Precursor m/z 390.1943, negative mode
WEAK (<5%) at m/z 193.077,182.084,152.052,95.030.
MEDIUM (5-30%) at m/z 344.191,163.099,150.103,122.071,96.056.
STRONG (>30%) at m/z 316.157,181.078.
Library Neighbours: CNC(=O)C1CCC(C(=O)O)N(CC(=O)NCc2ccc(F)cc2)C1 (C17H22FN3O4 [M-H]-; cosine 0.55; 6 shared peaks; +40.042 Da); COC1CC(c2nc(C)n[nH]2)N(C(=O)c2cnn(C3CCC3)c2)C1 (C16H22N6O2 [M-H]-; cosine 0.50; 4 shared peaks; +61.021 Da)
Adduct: [M+HCOO]-
Candidate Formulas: C18H24FN5O (-1.1 ppm), C15H25F2N5O2 (-4.4 ppm), C20H27NO4 (+6.1 ppm), C18H29F2NOS (+6.7 ppm); 29 CHNOPSFCl formulas within 10 ppm
Formula: C18H24FN5O
Fragments: 344.191 C18H23FN5O-; 181.078 C9H10FN2O-; 163.099 C8H11N4-; 150.103 C8H12N3-; 122.071 C6H8N3-
Neutral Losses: CH2O2 (formic acid from the adduct) to 344.191
Smiles: C(C(=O)NCc1ccc(F)cc1)N1CCCC(c2nncn2CC)C1
Instrument: Bruker timsTOF Pro 2
Collision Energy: 40 eV
Ccs: 190.7
